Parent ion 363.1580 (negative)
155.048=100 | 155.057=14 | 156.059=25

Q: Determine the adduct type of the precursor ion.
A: [M-H]-
Q: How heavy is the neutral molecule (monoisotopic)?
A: 364.1648
Q: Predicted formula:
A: C19H20N6O2
Q: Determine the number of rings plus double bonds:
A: 13
Q: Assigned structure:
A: COCCn1nnc2c1CC(c1nc(-c3cccc4[nH]ccc34)no1)CC2
Q: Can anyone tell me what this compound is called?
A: 6-[3-(1H-indol-4-yl)-1,2,4-oxadiazol-5-yl]-1-(2-methoxyethyl)-4,5,6,7-tetrahydro-1H-1,2,3-benzotriazole
Q: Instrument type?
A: Bruker timsTOF Pro 2
Q: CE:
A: 60 eV
Q: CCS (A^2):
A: 180.3
